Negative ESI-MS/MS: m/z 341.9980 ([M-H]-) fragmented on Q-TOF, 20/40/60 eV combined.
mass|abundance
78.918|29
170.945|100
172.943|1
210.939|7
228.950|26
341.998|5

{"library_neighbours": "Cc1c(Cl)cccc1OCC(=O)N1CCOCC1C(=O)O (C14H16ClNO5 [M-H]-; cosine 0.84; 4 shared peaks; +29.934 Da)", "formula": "C13H14BrNO5", "fragments": "210.939 C8H4BrO2-, 170.945 C6H4BrO-, 78.918 Br-", "diagnostic_ions": "78.918 = bromide", "groups": "carboxylic acid, amide, benzene ring, morpholine, aryl bromide", "smiles": "C(=O)(COc1cccc(Br)c1)N1CCOCC1C(=O)O", "name": "4-[2-(3-bromophenoxy)acetyl]morpholine-3-carboxylic acid"}
